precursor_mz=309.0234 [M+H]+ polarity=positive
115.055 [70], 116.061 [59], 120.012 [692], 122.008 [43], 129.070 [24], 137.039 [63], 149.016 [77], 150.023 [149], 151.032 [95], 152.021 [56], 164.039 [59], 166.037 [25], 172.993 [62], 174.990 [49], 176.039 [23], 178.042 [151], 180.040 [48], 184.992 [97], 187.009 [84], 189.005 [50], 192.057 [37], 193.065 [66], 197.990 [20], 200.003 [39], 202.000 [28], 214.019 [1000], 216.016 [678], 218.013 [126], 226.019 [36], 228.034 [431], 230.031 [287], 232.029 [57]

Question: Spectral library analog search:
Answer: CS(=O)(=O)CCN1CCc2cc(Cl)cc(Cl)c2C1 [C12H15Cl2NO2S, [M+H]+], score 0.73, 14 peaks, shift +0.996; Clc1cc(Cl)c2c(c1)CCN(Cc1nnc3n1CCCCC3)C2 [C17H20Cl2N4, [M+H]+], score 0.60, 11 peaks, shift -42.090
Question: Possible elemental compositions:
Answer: C19H10Cl2 (+0.5 ppm), C11H14Cl2N2O2S (+2.7 ppm), C9H9F5O4S (+6.3 ppm); 82 CHNOPSFCl formulas within 10 ppm
Question: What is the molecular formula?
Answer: C11H14Cl2N2O2S
Question: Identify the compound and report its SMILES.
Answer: NS(=O)(=O)CCN1CCc2cc(Cl)cc(Cl)c2C1
Question: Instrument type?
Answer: Bruker timsTOF Pro 2
Question: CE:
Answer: 40 eV
Question: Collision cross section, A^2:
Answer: 166.5
